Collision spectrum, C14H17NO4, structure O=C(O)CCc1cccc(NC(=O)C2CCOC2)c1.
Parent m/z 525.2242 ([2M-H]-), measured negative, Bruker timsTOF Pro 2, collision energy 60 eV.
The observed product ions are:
85.0289|60 [C4H5O2-]; 118.0661|171 [C8H8N-]; 120.0817|591 [C8H10N-]; 146.0624|29 [C9H8NO-]; 164.0717|499 [C9H10NO2-]; 173.0837|47; 186.0932|106 [C12H12NO-]; 188.1078|999 [C12H14NO-]; 190.0879|82 [C11H12NO2-]; 200.1075|145 [C13H14NO-]; 216.1030|745 [C13H14NO2-]; 218.1182|233 [C13H16NO2-]; 232.0980|330 [C13H14NO3-]; 244.0975|234 [C14H14NO3-]; 262.1088|814 [C14H16NO4-]
